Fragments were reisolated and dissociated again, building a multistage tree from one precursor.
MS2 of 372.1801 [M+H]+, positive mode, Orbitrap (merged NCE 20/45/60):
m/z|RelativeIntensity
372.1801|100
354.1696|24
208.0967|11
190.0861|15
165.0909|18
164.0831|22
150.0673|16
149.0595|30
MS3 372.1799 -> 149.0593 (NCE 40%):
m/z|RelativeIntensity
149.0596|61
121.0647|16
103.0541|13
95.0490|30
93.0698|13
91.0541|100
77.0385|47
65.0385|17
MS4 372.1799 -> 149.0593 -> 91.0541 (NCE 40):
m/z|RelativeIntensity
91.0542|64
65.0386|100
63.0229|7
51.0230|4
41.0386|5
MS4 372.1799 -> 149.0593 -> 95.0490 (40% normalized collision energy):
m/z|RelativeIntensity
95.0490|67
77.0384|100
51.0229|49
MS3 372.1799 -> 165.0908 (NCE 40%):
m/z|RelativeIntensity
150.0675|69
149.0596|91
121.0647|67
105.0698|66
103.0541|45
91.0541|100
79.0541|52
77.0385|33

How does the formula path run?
C21H26NO5+ -(C12H17NO3)-> C9H9O2+ -(C2H2O2)-> C7H7+
C21H26NO5+ -(C12H17NO3)-> C9H9O2+ -(C3H2O)-> C6H7O+
C21H26NO5+ -(C11H13NO3)-> C10H13O2+
Give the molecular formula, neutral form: C21H25NO5. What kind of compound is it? Alkaloids and derivatives / Protoberberine alkaloids and derivatives. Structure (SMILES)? COc1cc2c(cc1OC)C1Cc3ccc(OC)c(OC)c3C[N+]1([O-])CC2. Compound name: Corynoxidine.
